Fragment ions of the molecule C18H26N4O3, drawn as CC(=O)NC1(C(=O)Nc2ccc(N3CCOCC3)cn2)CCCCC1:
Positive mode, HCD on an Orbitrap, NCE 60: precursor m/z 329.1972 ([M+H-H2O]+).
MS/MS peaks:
79.054	2 (C6H7+)
80.049	3 (C5H6N+)
92.049	4 (C6H6N+)
106.065	5 (C7H8N+)
119.060	3 (C7H7N2+)
132.068	2 (C8H8N2+)
133.076	4 (C8H9N2+)
135.091	5 (C8H11N2+)
136.075	2 (C8H10NO+)
163.087	4 (C9H11N2O+)
181.097	100 (C9H13N2O2+)
204.113	18 (C11H14N3O+)
